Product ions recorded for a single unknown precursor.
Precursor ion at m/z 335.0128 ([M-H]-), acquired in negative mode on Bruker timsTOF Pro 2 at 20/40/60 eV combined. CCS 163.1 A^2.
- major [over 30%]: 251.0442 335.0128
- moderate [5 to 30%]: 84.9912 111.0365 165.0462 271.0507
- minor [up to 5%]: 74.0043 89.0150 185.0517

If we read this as [M-H]-, the neutral should be 335.0128 + 1.0073 = 336.0201 Da.
Of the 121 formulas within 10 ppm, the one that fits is C12H8F4N2O3S (+2.7 ppm, RDBE 8).
Peak-by-peak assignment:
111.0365 C5H4FN2-, loss of C7H3F3O3S
84.9912 CF3O-, loss of C11H7FN2O2S
Q: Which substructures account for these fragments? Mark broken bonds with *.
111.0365 *Nc1ncccc1F
84.9912 *OC(F)(F)F
This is N-(3-fluoropyridin-2-yl)-3-(trifluoromethoxy)benzene-1-sulfonamide (C12H8F4N2O3S): O=S(=O)(Nc1ncccc1F)c1cccc(OC(F)(F)F)c1
Closely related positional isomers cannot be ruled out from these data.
